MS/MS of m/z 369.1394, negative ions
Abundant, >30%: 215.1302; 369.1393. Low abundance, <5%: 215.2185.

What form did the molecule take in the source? [M-H]-. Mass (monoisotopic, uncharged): 370.1463. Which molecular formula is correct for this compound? C19H22N4O2S. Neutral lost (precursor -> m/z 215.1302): C7H6O2S. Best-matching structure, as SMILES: O=S(=O)(Cc1ccccc1)N1CCN(Cc2nc3ccccc3[nH]2)CC1. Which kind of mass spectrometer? Bruker timsTOF Pro 2. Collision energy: 20 eV. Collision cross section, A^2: 179.8.
